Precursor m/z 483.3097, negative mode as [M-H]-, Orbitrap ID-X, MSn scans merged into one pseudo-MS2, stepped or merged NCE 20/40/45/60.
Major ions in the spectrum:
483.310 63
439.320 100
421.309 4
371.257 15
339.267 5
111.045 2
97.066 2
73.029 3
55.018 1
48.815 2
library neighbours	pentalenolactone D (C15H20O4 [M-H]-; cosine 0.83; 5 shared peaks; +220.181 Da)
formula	C30H44O5
fragments	439.320 C29H43O3-; 421.309 C29H41O2-; 371.257 C24H35O3-; 339.267 C24H35O-
class	Lipids and lipid-like molecules > Prenol lipids > Triterpenoids
groups	carboxylic acid; ketone; steroid-type tetracycle
smiles	CC(=CCCC(C(=O)O)C1CCC2(C)C3=C(CCC12C)C1(C)CCC(=O)C(C)(C)C1CC3)C(=O)O
name	(24E)-3-Oxolanosta-8,24-diene-21,26-dioic acid
